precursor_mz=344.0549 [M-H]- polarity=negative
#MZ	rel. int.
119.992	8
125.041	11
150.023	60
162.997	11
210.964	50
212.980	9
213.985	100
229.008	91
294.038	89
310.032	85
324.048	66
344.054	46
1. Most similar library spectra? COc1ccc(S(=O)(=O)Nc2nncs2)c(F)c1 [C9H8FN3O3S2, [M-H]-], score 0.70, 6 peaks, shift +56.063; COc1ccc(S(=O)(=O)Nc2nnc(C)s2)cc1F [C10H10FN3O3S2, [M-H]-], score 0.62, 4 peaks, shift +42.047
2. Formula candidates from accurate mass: C7H15F4N3O6S (+1.2 ppm), C13H16FN3O3S2 (+1.3 ppm), C9H18ClFN5O2PS (+8.8 ppm), C24H8FNO (+9.2 ppm); 104 CHNOPSFCl formulas within 10 ppm
3. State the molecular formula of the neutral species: C13H16FN3O3S2
4. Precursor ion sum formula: C13H15FN3O3S2-
5. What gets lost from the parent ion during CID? FH (hydrogen fluoride) to 324.048
6. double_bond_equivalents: 7
7. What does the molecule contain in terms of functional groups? methoxy, sulfonamide, benzene ring, aryl fluoride
8. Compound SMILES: COc1ccc(S(=O)(=O)Nc2nnc(C(C)(C)C)s2)c(F)c1
9. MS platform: Bruker timsTOF Pro 2
10. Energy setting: 20/40/60 eV combined
11. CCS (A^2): 179.5
